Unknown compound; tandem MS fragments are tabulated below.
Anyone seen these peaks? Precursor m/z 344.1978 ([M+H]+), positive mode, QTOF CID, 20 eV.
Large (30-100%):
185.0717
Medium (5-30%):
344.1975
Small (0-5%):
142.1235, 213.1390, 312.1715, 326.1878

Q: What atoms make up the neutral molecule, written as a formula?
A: C19H25N3O3
Q: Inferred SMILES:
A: COCC1CN(C(=O)c2cn(C)nc2-c2ccccc2)CC(C)(C)O1
